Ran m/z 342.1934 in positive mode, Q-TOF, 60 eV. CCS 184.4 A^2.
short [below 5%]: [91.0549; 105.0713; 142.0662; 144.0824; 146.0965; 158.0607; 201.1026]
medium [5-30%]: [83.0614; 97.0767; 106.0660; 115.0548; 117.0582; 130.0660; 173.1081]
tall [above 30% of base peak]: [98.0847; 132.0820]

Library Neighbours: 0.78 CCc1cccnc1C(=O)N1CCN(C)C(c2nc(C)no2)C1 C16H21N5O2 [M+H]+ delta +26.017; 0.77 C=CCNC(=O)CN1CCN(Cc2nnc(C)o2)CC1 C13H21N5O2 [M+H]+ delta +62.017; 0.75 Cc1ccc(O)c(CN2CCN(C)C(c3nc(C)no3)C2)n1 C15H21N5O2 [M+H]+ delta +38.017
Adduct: [M+H]+
Candidate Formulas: C17H28ClN3O2 (-2.6 ppm), C18H23N5O2 (+2.8 ppm), C10H27N7O4S (+4.7 ppm), C13H23F4N5O (+6.6 ppm), C11H28FN7S2 (+8.7 ppm); 32 CHNOPSFCl formulas within 10 ppm
Formula: C18H23N5O2
Smiles: Cc1nc(CN2CCN(C3CCc4ccccc4NC3=O)CC2)no1
Name: 3-{4-[(5-methyl-1,2,4-oxadiazol-3-yl)methyl]piperazin-1-yl}-2,3,4,5-tetrahydro-1H-1-benzazepin-2-one
